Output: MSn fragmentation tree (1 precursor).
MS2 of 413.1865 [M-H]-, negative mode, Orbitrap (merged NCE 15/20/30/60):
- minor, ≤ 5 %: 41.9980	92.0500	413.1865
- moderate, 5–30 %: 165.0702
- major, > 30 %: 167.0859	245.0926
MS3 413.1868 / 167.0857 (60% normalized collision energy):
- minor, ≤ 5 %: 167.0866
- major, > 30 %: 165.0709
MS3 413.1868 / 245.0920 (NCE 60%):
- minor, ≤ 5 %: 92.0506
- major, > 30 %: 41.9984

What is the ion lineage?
C26H25N2O3-, minus C13H14N2O3 gives C13H11-
C26H25N2O3-, minus C13H12 gives C13H13N2O3-
FORMULA	C26H26N2O3
SMILES	O=C(NCC1CCCO1)c1cccc(NC(=O)C(c2ccccc2)c2ccccc2)c1
